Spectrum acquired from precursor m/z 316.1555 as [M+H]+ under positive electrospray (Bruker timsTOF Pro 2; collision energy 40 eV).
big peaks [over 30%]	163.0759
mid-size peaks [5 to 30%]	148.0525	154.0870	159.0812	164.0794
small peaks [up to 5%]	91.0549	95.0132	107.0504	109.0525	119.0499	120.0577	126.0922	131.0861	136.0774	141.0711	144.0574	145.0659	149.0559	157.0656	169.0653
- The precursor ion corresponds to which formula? C18H22NO4+
- Neutral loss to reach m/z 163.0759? C8H11NO2
- Which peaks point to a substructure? 91.0549 = benzyl/tropylium
- What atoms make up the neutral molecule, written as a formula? C18H21NO4
- Can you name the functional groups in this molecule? amide; phenol; benzene ring; morpholine; furan
- Annotation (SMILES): CC(C)c1ccc(C(=O)N2CCOC(c3ccco3)C2)c(O)c1
